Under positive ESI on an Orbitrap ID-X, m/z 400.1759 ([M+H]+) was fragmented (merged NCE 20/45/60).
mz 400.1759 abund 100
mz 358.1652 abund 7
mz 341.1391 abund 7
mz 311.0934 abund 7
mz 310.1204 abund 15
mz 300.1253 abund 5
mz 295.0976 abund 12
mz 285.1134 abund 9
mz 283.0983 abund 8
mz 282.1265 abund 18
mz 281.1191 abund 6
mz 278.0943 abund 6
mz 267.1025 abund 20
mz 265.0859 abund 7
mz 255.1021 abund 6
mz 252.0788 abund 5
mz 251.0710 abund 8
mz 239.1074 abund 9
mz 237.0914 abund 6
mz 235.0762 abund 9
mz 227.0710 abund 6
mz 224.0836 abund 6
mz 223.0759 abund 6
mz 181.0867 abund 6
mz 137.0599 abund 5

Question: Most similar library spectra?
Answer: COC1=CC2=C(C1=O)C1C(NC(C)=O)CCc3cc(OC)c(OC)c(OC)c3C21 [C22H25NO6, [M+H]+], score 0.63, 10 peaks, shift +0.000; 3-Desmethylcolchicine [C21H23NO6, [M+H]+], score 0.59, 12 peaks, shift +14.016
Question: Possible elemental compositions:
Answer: C14H27ClFN5O5 (+0.4 ppm), C20H25ClF3N3 (-0.7 ppm), C22H25NO6 (+1.1 ppm), C16H27F2NO8 (-4.6 ppm); 47 CHNOPSFCl formulas within 5 ppm
Question: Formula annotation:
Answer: C22H25NO6
Question: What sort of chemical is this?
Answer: Tropones
Question: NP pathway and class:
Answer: Alkaloids; Tyrosine alkaloids; Phenethylisoquinoline alkaloids
Question: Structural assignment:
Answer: C1CC(NC(C)=O)c2cc(=O)c(OC)ccc2-c2c1cc(OC)c(OC)c2OC
Question: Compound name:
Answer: colchicine
Question: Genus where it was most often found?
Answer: Colchicum
